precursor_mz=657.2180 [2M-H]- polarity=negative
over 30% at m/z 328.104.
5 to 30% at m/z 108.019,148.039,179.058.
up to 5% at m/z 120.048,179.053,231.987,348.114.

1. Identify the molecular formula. C15H15N5O4
2. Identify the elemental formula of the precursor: C30H29N10O8-
3. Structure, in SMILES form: NC(=O)CCn1ccc(NC(=O)Cn2c(=O)oc3ccccc32)n1
4. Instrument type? Bruker timsTOF Pro 2
5. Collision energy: stepped 20/40/60 eV
6. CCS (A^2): 258.0
